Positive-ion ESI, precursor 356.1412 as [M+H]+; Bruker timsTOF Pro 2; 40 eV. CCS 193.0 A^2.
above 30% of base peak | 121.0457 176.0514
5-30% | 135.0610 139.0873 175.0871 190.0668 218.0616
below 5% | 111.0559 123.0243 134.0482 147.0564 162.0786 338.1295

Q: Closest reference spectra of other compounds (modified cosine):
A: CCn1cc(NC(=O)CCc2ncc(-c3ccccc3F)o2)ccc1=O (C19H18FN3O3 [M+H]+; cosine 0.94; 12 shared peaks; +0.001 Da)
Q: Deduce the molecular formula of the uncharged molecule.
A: C19H18FN3O3
Q: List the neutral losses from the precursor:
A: H2O (water) to 338.1295
Q: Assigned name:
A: N-(1-ethyl-6-oxo-1,6-dihydropyridin-3-yl)-3-[5-(4-fluorophenyl)-1,3-oxazol-2-yl]propanamide
Q: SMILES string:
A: CCn1cc(NC(=O)CCc2ncc(-c3ccc(F)cc3)o2)ccc1=O
